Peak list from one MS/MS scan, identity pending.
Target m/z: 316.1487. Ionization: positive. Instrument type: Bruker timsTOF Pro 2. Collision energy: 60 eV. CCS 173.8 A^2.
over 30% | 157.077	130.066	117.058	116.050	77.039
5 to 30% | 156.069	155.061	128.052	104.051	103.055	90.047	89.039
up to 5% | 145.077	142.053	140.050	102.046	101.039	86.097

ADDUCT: [M+H]+
FORMULA: C17H21N3OS
SMILES: O=C(CSCc1ccn(-c2ccccc2)n1)N1CCCCC1
